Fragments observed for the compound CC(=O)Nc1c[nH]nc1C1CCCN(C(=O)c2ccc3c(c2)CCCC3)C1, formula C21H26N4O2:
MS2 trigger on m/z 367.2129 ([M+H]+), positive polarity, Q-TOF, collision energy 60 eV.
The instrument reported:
strong (>30%): 159.0811 91.0543 131.0861
medium (5-30%): 116.0624 129.0703 115.0547 103.0546
weak (<5%): 128.0620
